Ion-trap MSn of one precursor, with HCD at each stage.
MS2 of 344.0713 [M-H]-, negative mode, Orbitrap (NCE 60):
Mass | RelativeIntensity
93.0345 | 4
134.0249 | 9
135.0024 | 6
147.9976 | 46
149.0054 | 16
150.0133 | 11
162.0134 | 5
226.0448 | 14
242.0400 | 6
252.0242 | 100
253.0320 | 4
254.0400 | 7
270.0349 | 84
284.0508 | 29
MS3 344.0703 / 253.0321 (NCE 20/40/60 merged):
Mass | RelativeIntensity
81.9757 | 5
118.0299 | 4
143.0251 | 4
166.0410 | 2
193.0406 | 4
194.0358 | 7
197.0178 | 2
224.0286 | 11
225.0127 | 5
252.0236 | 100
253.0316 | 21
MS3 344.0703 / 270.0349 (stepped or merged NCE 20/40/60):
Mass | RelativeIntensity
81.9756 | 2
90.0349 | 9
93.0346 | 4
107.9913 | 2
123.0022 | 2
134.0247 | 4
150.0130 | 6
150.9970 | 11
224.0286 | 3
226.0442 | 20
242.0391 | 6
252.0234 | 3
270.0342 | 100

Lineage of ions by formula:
C16H14N3O4S-, minus C3H6O2 gives C13H8N3O2S-
formula	C16H15N3O4S
smiles	COc1ccc(CNc2ncnc3c(C(=O)O)csc23)c(OC)c1
